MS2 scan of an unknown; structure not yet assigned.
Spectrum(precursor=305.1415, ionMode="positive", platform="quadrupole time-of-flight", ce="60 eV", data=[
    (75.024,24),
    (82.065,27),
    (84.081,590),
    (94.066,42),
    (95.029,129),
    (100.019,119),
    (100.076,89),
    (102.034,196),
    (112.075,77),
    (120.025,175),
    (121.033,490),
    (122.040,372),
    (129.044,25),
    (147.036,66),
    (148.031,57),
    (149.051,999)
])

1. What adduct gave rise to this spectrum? [M+H]+
2. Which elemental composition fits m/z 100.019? C7H2N+
3. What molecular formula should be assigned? C15H17FN4O2
4. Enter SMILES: N#Cc1cc(NCC(=O)N2CCCC(C(N)=O)C2)ccc1F
5. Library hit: 1-{2-[(3-cyano-4-fluorophenyl)amino]acetyl}piperidine-3-carboxamide
